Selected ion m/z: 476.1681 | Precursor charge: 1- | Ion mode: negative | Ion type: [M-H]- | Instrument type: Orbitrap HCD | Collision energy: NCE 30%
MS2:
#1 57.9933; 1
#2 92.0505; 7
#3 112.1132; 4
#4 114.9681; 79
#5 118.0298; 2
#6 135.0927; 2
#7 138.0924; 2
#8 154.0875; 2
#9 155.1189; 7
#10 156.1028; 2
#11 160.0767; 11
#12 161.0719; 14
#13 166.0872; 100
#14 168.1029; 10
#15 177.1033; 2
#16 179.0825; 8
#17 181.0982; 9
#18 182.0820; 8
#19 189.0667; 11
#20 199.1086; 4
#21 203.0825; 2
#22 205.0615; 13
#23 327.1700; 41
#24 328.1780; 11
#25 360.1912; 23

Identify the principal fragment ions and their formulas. 327.1700 C19H23N2O3-; 166.0872 C9H12NO2-; 114.9681 C4H3S2-
Seeing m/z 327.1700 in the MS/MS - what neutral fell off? C4H7NOS2
Candidate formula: C23H31N3O4S2
Ring/double-bond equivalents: 10
What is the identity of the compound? batimastat
2D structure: CNC(=O)C(Cc1ccccc1)NC(=O)C(CC(C)C)C(CSc1cccs1)C(=O)NO
